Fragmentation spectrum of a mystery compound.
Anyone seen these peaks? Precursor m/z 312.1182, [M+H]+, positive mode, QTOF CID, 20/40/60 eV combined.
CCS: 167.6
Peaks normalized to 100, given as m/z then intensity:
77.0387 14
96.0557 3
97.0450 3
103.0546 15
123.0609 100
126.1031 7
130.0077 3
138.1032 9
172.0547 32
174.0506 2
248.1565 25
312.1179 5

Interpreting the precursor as [M+H]+ gives M = 312.1182 - 1.0073, i.e. 311.1109 Da.
Even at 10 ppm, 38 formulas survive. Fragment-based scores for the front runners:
C12H12F3N7 +0.9 ppm, 88%
C14H18FN3O2S +1.8 ppm, 100%
C11H19F2N3O3S -1.9 ppm, 93%
C12H23FNO3PS -3.6 ppm, 93%
Since C14H18FN3O2S explains more fragment intensity than any rival, it was chosen (+1.8 ppm, RDBE 7).
Proposed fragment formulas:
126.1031 C6H12N3+, loss of C8H7FO2S
123.0609 C8H8F+, loss of C6H11N3O2S
103.0546 C8H7+, loss of C6H12FN3O2S
96.0557 C4H6N3+, loss of C10H13FO2S
77.0387 C6H5+, loss of C8H14FN3O2S; phenyl
Fragment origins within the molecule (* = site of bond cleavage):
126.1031 *Nc1cc(CCC)[nH]n1
123.0609 *Cc1ccc(C)c(F)c1
103.0546 *Cc1ccc(C)c(*)c1
96.0557 *Cc1cc(N*)n[nH]1
Correct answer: CCCc1cc(NS(=O)(=O)Cc2ccc(C)c(F)c2)n[nH]1 with formula C14H18FN3O2S
